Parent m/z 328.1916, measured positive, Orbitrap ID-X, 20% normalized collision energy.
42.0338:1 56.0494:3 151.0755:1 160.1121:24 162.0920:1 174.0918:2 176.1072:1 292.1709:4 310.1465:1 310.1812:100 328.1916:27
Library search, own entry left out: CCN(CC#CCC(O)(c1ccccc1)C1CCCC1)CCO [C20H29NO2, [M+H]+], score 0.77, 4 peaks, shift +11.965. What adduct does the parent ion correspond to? [M+H]+. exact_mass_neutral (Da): 327.1834. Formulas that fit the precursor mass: C13H25N7OS (+0.6 ppm), C20H25NO3 (+2.7 ppm), C10H23F2N7O3 (+3.9 ppm); 16 CHNOPSFCl formulas within 5 ppm. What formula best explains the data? C20H25NO3. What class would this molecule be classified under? Piperidines / Phenylpiperidines. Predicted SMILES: CC(C(O)c1ccc(O)cc1)N1CCC(O)(c2ccccc2)CC1. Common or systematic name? Traxoprodil.
